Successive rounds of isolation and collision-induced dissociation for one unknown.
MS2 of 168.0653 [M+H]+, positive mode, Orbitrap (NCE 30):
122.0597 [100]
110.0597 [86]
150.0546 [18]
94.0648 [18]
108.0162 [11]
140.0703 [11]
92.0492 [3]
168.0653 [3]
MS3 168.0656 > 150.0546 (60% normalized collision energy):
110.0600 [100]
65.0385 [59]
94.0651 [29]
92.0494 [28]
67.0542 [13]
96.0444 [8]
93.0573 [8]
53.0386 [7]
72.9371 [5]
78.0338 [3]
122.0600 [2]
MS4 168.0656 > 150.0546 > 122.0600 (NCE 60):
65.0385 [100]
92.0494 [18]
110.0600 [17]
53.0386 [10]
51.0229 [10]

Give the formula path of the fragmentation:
C8H10NO3+ -(H2O)-> C8H8NO2+ -(CO)-> C7H8NO+
formula: C8H9NO3
smiles: Cc1cccn(CC(=O)O)c1=O
